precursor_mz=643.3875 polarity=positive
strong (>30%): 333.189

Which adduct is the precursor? [2M+Na]+. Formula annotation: C15H26N4O3. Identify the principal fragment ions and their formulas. 333.189 C15H26N4NaO3+. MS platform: Bruker timsTOF Pro 2. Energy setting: 20 eV. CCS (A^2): 257.2.
